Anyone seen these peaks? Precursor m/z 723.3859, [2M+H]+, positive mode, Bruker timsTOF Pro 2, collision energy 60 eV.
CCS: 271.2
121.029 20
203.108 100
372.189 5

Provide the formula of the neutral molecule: C20H27NO5
Note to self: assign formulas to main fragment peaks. 203.108 C13H15O2+, 121.029 C7H5O2+
Compute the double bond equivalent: 8
Which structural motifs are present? carboxylic acid, amide, benzene ring
Compound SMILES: O=C(O)CN(C(=O)c1cccc(OC2CCCCC2)c1)C1CCOCC1
